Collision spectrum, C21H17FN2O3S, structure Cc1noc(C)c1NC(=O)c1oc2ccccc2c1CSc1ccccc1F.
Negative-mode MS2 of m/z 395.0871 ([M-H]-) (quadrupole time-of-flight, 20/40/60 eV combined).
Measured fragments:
127.0020, 100 <C6H4FS->
184.0407, 8
226.0519, 11 <C13H8NO3->
237.0387, 4
395.0882, 11 <C21H16FN2O3S->
CCS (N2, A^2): 192.0
